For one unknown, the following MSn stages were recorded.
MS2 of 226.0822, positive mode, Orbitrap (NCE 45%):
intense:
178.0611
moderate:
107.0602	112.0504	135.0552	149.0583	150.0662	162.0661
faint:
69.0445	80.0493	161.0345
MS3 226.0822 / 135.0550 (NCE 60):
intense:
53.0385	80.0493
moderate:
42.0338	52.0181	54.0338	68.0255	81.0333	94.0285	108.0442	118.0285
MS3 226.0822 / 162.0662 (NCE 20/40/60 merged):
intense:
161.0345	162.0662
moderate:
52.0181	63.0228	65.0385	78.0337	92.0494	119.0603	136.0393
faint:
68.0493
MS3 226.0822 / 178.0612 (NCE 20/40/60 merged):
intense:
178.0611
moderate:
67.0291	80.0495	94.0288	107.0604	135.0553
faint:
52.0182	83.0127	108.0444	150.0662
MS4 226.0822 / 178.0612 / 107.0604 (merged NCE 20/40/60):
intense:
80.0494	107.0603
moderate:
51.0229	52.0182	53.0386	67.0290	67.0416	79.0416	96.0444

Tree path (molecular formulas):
C9H12N3O4+, minus C2H5NO3 gives C7H7N2O+
C9H12N3O4+, minus CH4O3 gives C8H8N3O+
C9H12N3O4+, minus CH4O2 gives C8H8N3O2+
ADDUCT	[M+H]+
FORMULA	C9H11N3O4
CLASS	Organooxygen compounds / Ethers
NAME	Ancitabine
SMILES	N=c1ccn2c(n1)OC1C(O)C(CO)OC12
